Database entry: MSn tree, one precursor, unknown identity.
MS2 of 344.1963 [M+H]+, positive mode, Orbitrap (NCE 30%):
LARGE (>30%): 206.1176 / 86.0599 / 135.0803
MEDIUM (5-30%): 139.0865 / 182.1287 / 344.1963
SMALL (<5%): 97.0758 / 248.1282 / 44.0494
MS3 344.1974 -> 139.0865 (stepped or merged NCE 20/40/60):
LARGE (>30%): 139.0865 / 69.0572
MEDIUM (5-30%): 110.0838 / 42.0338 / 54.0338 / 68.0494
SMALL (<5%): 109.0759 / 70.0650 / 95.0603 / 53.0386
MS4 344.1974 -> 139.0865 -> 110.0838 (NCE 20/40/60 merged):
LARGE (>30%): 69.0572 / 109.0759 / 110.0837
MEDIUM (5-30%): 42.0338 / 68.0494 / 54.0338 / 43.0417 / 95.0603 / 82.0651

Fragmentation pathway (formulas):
C19H26N3O3+ -(C12H15NO2)-> C7H11N2O+ -(CHO)-> C6H10N2+
Formula	C19H25N3O3
Name	1-[3-(3,5-dimethyl-1H-pyrazol-4-yl)morpholin-4-yl]-2-(3-methoxy-4-methylphenyl)ethan-1-one
Smiles	COc1cc(CC(=O)N2CCOCC2c2c(C)n[nH]c2C)ccc1C
